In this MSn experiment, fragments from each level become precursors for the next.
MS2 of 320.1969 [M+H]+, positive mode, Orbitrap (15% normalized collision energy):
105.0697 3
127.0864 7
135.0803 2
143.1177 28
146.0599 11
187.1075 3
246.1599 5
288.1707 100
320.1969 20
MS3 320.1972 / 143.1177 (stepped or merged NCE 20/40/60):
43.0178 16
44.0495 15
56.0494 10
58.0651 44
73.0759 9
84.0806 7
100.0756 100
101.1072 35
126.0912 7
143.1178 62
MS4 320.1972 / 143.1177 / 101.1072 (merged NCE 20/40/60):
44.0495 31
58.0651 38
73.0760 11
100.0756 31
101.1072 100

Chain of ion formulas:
C17H26N3O3+, minus C10H11NO2 gives C7H15N2O+, minus C2H2O gives C5H13N2+
Formula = C17H25N3O3
Smiles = c1ccc(CNC(=O)N2CCCN(C(C)=O)CC2)c(COC)c1
